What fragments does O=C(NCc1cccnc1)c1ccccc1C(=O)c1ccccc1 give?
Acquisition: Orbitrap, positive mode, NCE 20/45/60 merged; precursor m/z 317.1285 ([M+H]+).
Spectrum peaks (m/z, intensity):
209.0597:100[C14H9O2+] 317.1281:96[C20H17N2O2+] 153.0697:22[C12H9+] 208.0758:19[C14H10NO+] 110.0598:10 152.0620:9[C12H8+] 221.0711:7[C14H9N2O+] 105.0333:4[C7H5O+] 130.0286:3[C8H4NO+] 82.0649:3 299.1181:3[C20H15N2O+] 92.0493:2[C6H6N+]
